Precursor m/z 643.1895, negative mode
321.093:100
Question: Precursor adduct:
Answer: [2M-H]-
Question: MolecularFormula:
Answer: C15H18N2O4S
Question: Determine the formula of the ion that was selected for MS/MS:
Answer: C30H35N4O8S2-
Question: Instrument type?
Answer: Bruker timsTOF Pro 2
Question: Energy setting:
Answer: 20 eV
Question: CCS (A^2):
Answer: 247.1
